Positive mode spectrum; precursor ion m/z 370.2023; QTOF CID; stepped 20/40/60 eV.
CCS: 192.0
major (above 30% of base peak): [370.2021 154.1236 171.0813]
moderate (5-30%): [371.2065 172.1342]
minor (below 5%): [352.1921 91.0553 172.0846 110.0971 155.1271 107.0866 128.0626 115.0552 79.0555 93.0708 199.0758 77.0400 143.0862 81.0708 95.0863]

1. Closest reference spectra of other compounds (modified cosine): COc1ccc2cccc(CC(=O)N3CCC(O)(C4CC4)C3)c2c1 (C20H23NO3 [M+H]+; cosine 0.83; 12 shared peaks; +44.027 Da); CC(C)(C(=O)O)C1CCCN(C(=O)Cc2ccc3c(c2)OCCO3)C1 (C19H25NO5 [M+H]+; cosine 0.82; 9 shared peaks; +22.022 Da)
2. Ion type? [M+H]+
3. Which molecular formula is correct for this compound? C22H27NO4
4. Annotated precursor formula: C22H28NO4+
5. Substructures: amide, alcohol, benzene ring, piperidine, furan
6. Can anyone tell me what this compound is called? 1-{4-hydroxy-9-oxa-2-azaspiro[5.5]undecan-2-yl}-2-{5H,6H,7H-indeno[5,6-b]furan-3-yl}ethan-1-one
7. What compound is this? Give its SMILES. O=C(Cc1coc2cc3c(cc12)CCC3)N1CC(O)CC2(CCOCC2)C1
